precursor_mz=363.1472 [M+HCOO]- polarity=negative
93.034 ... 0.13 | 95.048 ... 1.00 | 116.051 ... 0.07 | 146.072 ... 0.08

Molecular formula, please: C16H19FN4O2
Precursor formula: C17H20FN4O4-
Top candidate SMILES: C(=O)(CCc1ccco1)NCC1CC(F)CN1c1cccnn1
MS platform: Bruker timsTOF Pro 2
Collision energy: 60 eV
CCS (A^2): 196.6
